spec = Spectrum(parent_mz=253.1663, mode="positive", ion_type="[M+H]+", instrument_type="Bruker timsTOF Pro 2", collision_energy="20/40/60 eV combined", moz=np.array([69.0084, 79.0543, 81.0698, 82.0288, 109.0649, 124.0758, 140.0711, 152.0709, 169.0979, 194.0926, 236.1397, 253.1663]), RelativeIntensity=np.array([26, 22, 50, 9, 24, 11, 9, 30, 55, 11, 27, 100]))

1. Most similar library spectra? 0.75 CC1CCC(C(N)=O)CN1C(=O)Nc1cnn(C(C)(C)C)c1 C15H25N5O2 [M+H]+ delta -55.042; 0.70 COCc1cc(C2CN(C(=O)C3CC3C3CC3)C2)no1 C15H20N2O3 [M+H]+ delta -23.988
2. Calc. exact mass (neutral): 252.1586
3. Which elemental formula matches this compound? C12H20N4O2
4. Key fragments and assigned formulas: 236.1397 C12H18N3O2+; 109.0649 C7H9O+; 81.0698 C6H9+; 79.0543 C6H7+; 69.0084 C2HN2O+
5. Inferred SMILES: CC(C)c1noc(N2CC(C(N)=O)CCC2C)n1
